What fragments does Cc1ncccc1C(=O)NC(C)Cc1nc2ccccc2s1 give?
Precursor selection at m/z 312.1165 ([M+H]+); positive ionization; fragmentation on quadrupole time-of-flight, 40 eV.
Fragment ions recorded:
mz:92.0499 int:19 (C6H6N+)
mz:109.0110 int:4
mz:120.0449 int:30 (C7H6NO+)
mz:148.0223 int:7 (C8H6NS+)
mz:150.0376 int:5 (C8H8NS+)
mz:163.0872 int:2 (C9H11N2O+)
mz:176.0535 int:100 (C10H10NS+)
CCS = 173.7
